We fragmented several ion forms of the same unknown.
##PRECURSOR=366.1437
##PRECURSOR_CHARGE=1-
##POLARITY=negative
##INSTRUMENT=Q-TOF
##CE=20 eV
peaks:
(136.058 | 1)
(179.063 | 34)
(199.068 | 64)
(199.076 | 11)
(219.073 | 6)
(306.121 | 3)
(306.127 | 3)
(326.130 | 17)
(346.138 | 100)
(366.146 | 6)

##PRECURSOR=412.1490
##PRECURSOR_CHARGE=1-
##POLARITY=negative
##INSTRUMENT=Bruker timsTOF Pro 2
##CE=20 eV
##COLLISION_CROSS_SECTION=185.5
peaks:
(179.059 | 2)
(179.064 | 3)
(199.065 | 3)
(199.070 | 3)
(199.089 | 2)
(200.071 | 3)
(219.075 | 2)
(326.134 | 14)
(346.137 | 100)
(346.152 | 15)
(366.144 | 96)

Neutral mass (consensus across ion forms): 367.1510 from 366.1437 as [M-H]-; 367.1508 from 412.1490 as [M+HCOO]-
Formula	C18H20F3N3O2
Fragments	from the [M-H]- precursor, 346.138 C18H18F2N3O2-, 326.130 C18H17FN3O2-, 179.063 C9H8FN2O-
Smiles	CC(=O)Nc1ccc(CNC(=O)c2cc(C)n(CC(F)(F)F)c2C)cc1
